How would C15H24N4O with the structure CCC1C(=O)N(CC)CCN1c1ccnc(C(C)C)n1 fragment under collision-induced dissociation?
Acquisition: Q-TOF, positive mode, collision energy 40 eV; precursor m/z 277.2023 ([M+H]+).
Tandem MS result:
strong (>30%): 140.108 [C8H14NO+] 150.105 [C8H12N3+] 277.203 [C15H25N4O+]
medium (5-30%): 122.085 [C7H10N2+] 138.104 [C7H12N3+] 164.119 [C9H14N3+] 191.130 [C10H15N4+] 249.172 [C13H21N4O+]
CCS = 169.8
